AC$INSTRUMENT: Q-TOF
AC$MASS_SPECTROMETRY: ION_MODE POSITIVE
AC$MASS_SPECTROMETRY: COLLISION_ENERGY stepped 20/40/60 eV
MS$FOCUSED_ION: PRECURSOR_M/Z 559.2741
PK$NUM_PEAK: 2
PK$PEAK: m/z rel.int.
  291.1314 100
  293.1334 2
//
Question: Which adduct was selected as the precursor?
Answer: [2M+Na]+
Question: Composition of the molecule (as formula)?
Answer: C13H20N2O4
